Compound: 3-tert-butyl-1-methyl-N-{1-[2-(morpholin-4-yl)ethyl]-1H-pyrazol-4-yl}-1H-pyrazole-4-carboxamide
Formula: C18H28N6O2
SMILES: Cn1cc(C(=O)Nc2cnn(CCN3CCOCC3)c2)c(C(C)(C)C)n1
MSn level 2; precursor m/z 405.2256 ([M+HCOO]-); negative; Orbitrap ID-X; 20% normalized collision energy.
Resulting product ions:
INTERMEDIATE (5 to 30%) | 61.9878
DOMINANT (over 30%) | 359.2201 [C18H27N6O2-], 44.9977
